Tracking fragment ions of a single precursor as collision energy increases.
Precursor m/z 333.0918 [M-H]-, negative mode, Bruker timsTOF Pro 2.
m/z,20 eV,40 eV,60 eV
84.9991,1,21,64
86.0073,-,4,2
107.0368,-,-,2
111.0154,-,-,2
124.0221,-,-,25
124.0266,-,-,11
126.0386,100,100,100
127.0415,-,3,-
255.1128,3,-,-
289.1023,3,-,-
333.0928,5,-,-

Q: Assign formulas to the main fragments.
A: 126.0386 C6H8NS-, 124.0221 C6H6NS-, 84.9991 C3H3NS-
Q: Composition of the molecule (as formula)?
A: C16H18N2O4S
Q: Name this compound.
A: 5-{[2-(2-ethyl-1,3-thiazol-4-yl)acetamido]methyl}-2-methoxybenzoic acid
Q: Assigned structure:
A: c1cc(OC)c(C(=O)O)cc1CNC(=O)Cc1csc(CC)n1
